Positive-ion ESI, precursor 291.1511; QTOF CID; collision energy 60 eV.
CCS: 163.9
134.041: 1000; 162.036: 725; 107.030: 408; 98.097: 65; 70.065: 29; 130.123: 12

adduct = [M+H]+
candidate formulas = C16H19FN2O2 (+2.6 ppm), C14H24FO3P (-3.1 ppm), C13H23FN2O2S (-9.0 ppm); 20 CHNOPSFCl formulas within 10 ppm
formula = C16H19FN2O2
precursor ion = C16H20FN2O2+
smiles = COCC1(C)CCN(C(=O)c2c[nH]c3cccc(F)c23)C1
